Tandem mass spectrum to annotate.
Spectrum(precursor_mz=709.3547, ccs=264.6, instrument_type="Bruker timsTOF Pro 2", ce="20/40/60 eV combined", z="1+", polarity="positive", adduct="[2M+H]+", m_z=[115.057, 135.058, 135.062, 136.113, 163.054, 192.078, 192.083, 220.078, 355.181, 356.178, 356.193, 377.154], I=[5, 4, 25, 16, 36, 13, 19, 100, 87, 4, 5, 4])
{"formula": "C21H23FN2O2", "rdbe": "11", "groups": "amide, benzene ring, aryl fluoride", "smiles": "Cc1cc(C)c(NC(=O)CNC(=O)C2(c3ccc(F)cc3)CC2)c(C)c1", "name": "2-{[1-(4-fluorophenyl)cyclopropyl]formamido}-N-(2,4,6-trimethylphenyl)acetamide"}
